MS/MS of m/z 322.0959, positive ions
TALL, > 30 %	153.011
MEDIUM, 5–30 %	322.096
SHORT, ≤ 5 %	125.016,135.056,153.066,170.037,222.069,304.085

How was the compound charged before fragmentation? [M+H]+. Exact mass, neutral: 321.0880. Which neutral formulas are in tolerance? C10H13F2N5O5 (+0.5 ppm), C11H17FN3O5P (-1.1 ppm), C15H16ClN3O3 (+1.9 ppm), C14H13F2N5S (+8.3 ppm), C7H21FN5O2PS2 (+8.7 ppm); 66 CHNOPSFCl formulas within 10 ppm. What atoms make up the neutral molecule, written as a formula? C15H16ClN3O3. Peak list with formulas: 153.011 C8H6ClO+. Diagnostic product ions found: 125.016 = chlorobenzyl. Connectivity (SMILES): O=C(NC1COCC1Oc1cn[nH]c1)c1cc(Cl)ccc1C. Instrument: Bruker timsTOF Pro 2. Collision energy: 20 eV. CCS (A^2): 170.5.
